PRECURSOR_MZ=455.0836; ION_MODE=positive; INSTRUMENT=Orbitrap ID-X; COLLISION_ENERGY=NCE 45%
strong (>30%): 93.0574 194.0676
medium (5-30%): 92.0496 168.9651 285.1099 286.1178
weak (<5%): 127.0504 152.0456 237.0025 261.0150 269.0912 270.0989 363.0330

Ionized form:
[M+H]+
What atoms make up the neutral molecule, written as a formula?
C20H19BrN6O2
Fragment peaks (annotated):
194.0676 C7H8N5O2+; 168.9651 C7H6Br+; 93.0574 C6H7N+
Functional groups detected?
benzene ring, pyridine, imidazole, pyrimidine, aryl bromide
Elucidated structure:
Cn1c(=O)c2c(nc(NCc3cccnc3)n2Cc2cccc(Br)c2)n(C)c1=O
